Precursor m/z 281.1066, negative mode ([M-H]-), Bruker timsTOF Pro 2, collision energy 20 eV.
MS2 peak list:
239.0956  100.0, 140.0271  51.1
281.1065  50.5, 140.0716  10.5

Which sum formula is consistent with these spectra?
C14H19ClN2O2
State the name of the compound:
N-(3-chloro-4-methylphenyl)-2-acetamido-3-methylbutanamide
SMILES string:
CC(=O)NC(C(=O)Nc1ccc(C)c(Cl)c1)C(C)C
